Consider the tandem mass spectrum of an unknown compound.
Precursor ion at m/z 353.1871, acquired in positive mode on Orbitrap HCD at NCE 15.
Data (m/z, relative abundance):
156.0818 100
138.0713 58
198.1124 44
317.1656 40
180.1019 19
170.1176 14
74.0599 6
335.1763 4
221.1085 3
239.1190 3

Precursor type [M+H]+; M(neutral) = 353.1871 - 1.0073 = 352.1798 Da.
24 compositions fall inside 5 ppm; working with C18H25FN2O4 (0.0 ppm; RDBE 7).
Breaking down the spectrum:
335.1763 C18H24FN2O3+, loss of water (H2O)
317.1656 C18H22FN2O2+, loss of two waters (H4O2)
198.1124 C10H16NO3+, loss of C8H10FNO
180.1019 C10H14NO2+, loss of C8H12FNO2
170.1176 C9H16NO2+, loss of C9H10FNO2
156.0818 C8H11FNO+, loss of C10H15NO3
138.0713 C8H9FN+, loss of C10H17NO4
74.0599 C3H8NO+, loss of C15H18FNO3
Matched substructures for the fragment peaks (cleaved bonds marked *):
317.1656 *C(CNC(=O)C(NC(=O)C1CCCC1)C(*)C)c1ccccc1F
198.1124 *C(=O)C(NC(=O)C1CCCC1)C(C)O
180.1019 *C(=O)C(NC(=O)C1CCCC1)C(*)C
170.1176 *C(NC(=O)C1CCCC1)C(C)O
Final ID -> O=C(NCC(O)c1ccccc1F)C(NC(=O)C1CCCC1)C(C)O | C18H25FN2O4
